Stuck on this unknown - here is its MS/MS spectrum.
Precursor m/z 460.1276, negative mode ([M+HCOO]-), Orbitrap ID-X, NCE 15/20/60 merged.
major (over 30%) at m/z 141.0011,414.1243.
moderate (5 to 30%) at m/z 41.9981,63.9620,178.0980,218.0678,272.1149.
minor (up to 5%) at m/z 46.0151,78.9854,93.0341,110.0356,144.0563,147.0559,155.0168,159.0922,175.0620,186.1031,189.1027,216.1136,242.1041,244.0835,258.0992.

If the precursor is [M+HCOO]-, then M = 460.1276 - 44.9982 = 415.1294 Da.
Within 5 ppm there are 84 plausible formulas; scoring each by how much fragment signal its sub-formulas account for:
C17H20F3N5O2S +1.0 ppm, 59%
C20H22FN5S2 -1.6 ppm, 59%
C19H21N5O4S -4.9 ppm, 59%
NOTE: C19H21N5O4S and C20H22FN5S2 tie on coverage -> reporting C19H21N5O4S (-4.9 ppm, RDBE 12)
Interpretation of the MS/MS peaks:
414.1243 C19H20N5O4S-, loss of formic acid from the adduct (CH2O2)
272.1149 C13H14N5O2-, loss of C7H8O4S
218.0678 C9H8N5O2-, loss of C11H14O4S
178.0980 C9H12N3O-, loss of C11H10N2O5S
141.0011 C6H5O2S-, loss of C14H17N5O4
63.9620 O2S-, loss of C20H22N5O4
41.9981 CNO-, loss of C19H22N4O5S; cyanate
Proposed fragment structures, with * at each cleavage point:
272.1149 *CC(CC)NC(=O)c1cnn(-c2ccc(=O)[nH]n2)c1C
218.0678 *NC(=O)c1cnn(-c2ccc(=O)[nH]n2)c1C
178.0980 *CC(CC)NC(=O)c1cnn(*)c1C
141.0011 *S(=O)(=O)c1ccccc1
This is N-[1-(benzenesulfonyl)butan-2-yl]-5-methyl-1-(6-oxo-1,6-dihydropyridazin-3-yl)-1H-pyrazole-4-carboxamide (C19H21N5O4S): CCC(CS(=O)(=O)c1ccccc1)NC(=O)c1cnn(-c2ccc(=O)[nH]n2)c1C
